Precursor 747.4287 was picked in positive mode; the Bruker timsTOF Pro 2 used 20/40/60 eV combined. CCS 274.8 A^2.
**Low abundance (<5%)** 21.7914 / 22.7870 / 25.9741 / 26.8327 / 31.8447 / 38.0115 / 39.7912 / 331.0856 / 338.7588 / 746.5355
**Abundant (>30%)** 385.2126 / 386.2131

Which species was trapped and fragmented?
[2M+Na]+
Proposed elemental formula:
C20H30N2O4
Top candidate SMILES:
CC1CN(Cc2ccc(C(=O)NC(C)(C)CCC(=O)O)cc2)CC(C)O1
